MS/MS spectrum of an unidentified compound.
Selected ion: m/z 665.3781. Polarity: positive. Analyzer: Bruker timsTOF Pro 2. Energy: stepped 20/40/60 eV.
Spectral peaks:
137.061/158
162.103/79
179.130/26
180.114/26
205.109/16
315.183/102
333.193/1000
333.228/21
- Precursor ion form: [2M+H]+
- Neutral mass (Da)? 332.1848
- Any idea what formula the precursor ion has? C34H49N8O6+
- For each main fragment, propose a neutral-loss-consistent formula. 333.193 C17H25N4O3+; 315.183 C17H23N4O2+; 162.103 C9H12N3+; 137.061 C8H9O2+
- State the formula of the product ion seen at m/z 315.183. C17H23N4O2+
- Molecular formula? C17H24N4O3
- Unsaturation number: 8
- Detected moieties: amide; alcohol; furan
- Inferred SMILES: n1cn(C)c(C2CC(O)C(CNC(=O)c3ccoc3C(C)C)C2)n1
